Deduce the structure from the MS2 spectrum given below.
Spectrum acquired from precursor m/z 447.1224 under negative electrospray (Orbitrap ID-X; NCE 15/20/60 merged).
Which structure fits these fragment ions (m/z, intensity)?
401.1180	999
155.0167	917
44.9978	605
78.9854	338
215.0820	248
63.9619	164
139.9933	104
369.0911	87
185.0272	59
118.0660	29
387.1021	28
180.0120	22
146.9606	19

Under [M+HCOO]-, neutral M equals 447.1224 - 44.9982 = 402.1242 Da.
Elemental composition C20H22N2O5S (-1.9 ppm, RDBE 11), picked from 89 formulas within 5 ppm.
Peak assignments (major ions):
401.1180 C20H21N2O5S-, loss of formic acid from the adduct (CH2O2)
369.0911 C19H17N2O4S-, loss of C2H6O3
215.0820 C12H11N2O2-, loss of C9H12O5S
185.0272 C8H9O3S-, loss of C13H14N2O4
155.0167 C7H7O2S-, loss of C14H16N2O5
139.9933 C6H4O2S-, loss of C15H19N2O5
78.9854 CH3O2S-, loss of C20H20N2O5
63.9619 O2S-, loss of C21H23N2O5
Each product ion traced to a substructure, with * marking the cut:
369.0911 *c1ccc(S(C)(=O)=O)cc1C(=O)NC1CCN(Cc2ccccc2)C1=O
215.0820 *C(=O)NC1CCN(Cc2ccccc2)C1=O
185.0272 *c1cc(S(C)(=O)=O)ccc1OC
155.0167 *c1ccc(S(C)(=O)=O)cc1*
Verdict: COc1ccc(S(C)(=O)=O)cc1C(=O)NC1CCN(Cc2ccccc2)C1=O (formula C20H22N2O5S).
